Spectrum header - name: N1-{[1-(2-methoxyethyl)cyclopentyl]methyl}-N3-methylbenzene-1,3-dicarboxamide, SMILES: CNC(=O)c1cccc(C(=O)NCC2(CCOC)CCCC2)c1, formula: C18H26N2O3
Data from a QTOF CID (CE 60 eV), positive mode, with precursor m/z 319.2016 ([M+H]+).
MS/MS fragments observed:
Weak: m/z 105.034 [C7H5O+] 148.040 [C8H6NO2+]
Medium: m/z 75.023 [C6H3+] 77.039 [C6H5+] 79.054 [C6H7+] 103.018 [C7H3O+] 134.061 [C8H8NO+] 162.056 [C9H8NO2+]
Strong: m/z 106.065 [C7H8N+]
